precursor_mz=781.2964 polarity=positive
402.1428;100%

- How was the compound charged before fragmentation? [2M+Na]+
- What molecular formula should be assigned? C21H21N3O4
- Which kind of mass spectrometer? Bruker timsTOF Pro 2
- Collision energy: 20 eV
- Collision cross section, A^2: 266.9
